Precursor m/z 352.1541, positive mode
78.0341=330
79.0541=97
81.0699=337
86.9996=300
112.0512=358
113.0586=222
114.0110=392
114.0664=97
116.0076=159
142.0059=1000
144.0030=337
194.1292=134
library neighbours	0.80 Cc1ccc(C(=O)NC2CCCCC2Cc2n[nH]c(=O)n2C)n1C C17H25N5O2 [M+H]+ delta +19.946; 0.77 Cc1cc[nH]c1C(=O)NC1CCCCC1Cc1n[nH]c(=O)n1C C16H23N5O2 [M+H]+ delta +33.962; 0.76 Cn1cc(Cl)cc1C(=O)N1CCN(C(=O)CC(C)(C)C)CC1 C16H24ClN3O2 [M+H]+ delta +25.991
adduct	[M+H]+
candidate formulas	C16H22ClN5O2 (+1.8 ppm), C13H26Cl2F3N3 (+3.5 ppm), C10H24ClF2N5O4 (-4.7 ppm), C13H22FN3O7 (+7.5 ppm), C19H18FN5O (-7.7 ppm); 60 CHNOPSFCl formulas within 10 ppm
formula	C16H22ClN5O2
precursor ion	C16H23ClN5O2+
fragments	194.1292 C10H16N3O+; 142.0059 C6H5ClNO+; 114.0664 C4H8N3O+; 114.0110 C5H5ClN+; 112.0512 C4H6N3O+; 81.0699 C6H9+; 79.0541 C6H7+; 78.0341 C5H4N+
smiles	Cn1cc(Cl)cc1C(=O)NC1CCCCC1Cc1n[nH]c(=O)n1C
instrument	Bruker timsTOF Pro 2
collision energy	60 eV
ccs	189.1
